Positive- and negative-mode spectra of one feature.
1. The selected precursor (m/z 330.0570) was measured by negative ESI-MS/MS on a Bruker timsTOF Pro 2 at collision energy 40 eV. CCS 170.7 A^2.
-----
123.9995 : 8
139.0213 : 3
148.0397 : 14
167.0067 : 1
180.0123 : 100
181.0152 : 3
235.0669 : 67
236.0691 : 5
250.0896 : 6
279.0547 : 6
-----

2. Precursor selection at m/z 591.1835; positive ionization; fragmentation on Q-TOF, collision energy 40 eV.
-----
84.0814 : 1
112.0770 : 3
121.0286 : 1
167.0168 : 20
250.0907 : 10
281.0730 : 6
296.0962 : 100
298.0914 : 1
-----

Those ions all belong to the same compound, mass 295.0876 from 330.0570 as [M+Cl]-, 295.0881 from 591.1835 as [2M+H]+.
1. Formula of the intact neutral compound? C14H17NO4S
2. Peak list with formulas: from the [2M+H]+ precursor, 296.0962 C14H18NO4S+, 250.0907 C13H16NO2S+, 167.0168 C8H7O2S+, 112.0770 C6H10NO+
3. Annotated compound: 1-(4-methanesulfinylbenzoyl)-3-methylpyrrolidine-3-carboxylic acid
4. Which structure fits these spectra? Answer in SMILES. CS(=O)c1ccc(C(=O)N2CCC(C)(C(=O)O)C2)cc1
